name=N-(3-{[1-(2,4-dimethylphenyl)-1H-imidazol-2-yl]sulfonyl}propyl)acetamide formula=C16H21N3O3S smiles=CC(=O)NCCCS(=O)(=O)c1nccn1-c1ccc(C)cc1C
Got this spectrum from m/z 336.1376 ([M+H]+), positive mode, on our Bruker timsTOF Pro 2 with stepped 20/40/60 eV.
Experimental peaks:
mz,intensity,formula
173.1082,100,C11H13N2+
336.1383,38,C16H22N3O3S+
100.0764,31,C5H10NO+
277.1015,15,C14H17N2O2S+
294.1277,12,C14H20N3O2S+
131.0738,7,
132.0812,4,
130.0659,3,
144.0818,2,
213.1392,2,
